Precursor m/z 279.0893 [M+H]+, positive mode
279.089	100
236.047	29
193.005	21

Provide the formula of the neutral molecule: C14H15ClN2O2. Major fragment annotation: 236.047 C12H11ClNO2+, 193.005 C10H6ClO2+. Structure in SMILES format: Cc1c(C(=O)N2CCNCC2)oc2c(Cl)cccc12. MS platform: Orbitrap ID-X. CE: NCE 15.
